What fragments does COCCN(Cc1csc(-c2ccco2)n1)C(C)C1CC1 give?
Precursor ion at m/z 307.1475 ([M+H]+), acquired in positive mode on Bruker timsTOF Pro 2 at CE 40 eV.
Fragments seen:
69.070;25 C5H9+|70.995;135|94.029;25|136.023;32 C7H6NS+|164.017;999 C8H6NOS+|166.016;64
